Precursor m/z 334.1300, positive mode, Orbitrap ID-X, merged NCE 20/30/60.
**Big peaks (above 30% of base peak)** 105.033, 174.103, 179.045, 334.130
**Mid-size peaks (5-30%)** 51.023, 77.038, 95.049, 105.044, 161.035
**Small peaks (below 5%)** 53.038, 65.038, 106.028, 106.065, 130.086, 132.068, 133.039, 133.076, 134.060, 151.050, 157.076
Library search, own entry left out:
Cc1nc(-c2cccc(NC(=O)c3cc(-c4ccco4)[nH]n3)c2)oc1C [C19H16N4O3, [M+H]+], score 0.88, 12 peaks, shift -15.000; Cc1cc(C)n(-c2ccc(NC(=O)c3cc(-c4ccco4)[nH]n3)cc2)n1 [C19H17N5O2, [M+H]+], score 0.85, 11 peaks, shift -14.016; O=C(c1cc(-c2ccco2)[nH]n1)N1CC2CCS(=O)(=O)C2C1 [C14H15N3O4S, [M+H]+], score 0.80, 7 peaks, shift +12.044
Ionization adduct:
[M+H]+
Formulas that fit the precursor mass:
C18H15N5O2 (+0.4 ppm), C15H19ClF3N3 (+2.3 ppm), C13H18F3N5S (-2.3 ppm), C12H21Cl2N7 (-2.5 ppm), C9H24ClN5O4S (-3.1 ppm); 27 CHNOPSFCl formulas within 5 ppm
What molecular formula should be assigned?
C18H15N5O2
Fragment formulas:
174.103 C10H12N3+, 161.035 C8H5N2O2+, 105.033 C7H5O+
What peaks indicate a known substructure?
77.038 = phenyl
Proposed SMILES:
Cc1ccn(-c2cccc(NC(=O)c3cc(-c4ccoc4)n[nH]3)c2)n1
